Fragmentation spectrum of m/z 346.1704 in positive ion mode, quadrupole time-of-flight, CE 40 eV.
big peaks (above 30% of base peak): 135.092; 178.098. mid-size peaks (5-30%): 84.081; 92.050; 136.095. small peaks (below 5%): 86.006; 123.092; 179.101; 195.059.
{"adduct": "[M+H]+", "candidate_formulas": "C13H26ClF2N3O3 (+0.1 ppm), C17H23N5OS (+2.3 ppm), C11H26Cl2FN7 (+5.9 ppm), C18H24N3O2P (+7.3 ppm); 45 CHNOPSFCl formulas within 10 ppm", "formula": "C17H23N5OS", "precursor_ion": "C17H24N5OS+", "fragments": "195.059 C9H11N2OS+, 178.098 C9H12N3O+, 135.092 C8H11N2+, 92.050 C6H6N+, 84.081 C5H10N+", "smiles": "c1(CNC(=O)N2CCCCC2c2nccs2)cccnc1N(C)C"}
